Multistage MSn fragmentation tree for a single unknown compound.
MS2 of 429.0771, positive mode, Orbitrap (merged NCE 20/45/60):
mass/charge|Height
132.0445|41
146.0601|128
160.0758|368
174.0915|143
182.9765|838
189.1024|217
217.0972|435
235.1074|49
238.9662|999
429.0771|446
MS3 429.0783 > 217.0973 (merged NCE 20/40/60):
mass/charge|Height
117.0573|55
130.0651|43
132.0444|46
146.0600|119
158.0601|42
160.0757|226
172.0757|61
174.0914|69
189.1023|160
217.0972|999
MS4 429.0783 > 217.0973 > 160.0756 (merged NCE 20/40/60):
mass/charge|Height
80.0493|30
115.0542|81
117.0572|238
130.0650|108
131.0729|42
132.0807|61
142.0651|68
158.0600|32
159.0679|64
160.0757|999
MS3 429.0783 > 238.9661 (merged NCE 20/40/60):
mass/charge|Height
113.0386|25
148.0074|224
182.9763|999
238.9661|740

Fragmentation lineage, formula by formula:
C22H19Cl2N2O3+ -(C10H6Cl2O)-> C12H13N2O2+ -(C2H3NO)-> C10H10NO+
C22H19Cl2N2O3+ -(C11H14N2O)-> C11H5Cl2O2+
- Which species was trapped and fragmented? [M+H]+
- Suggest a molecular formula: C22H18Cl2N2O3
- Identify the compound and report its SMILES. C1C2CC(CN1C(=O)c1ccc(-c3c(Cl)cccc3Cl)o1)c1cccc(=O)n1C2
